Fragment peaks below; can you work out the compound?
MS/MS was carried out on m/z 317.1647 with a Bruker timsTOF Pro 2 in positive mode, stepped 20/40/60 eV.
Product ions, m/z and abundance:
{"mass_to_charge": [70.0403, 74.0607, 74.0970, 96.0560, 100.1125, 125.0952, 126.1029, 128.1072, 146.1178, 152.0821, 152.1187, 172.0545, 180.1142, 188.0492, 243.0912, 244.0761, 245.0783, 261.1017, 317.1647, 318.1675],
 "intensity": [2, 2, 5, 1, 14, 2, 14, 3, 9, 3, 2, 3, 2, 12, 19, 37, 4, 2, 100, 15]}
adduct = [M+H]+
formula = C13H24N4O3S
groups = amide
smiles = O=S(=O)(c1nc(C(C)(C)C)n[nH]1)C(C)C(=O)NCC(C)C
name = 2-[(3-tert-butyl-1H-1,2,4-triazol-5-yl)sulfonyl]-N-(2-methylpropyl)propanamide
